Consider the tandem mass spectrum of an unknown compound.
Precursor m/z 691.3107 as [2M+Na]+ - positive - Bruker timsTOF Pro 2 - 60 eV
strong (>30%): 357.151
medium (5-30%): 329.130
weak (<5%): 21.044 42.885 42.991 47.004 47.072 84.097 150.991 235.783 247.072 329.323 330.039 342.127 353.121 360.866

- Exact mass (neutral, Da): 334.1617
- Formula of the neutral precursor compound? C14H21F3N4O2
- Which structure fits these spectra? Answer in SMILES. Cn1cc(CN2CCC(O)C2)c(C(=O)NC(C)(C)C(F)(F)F)n1
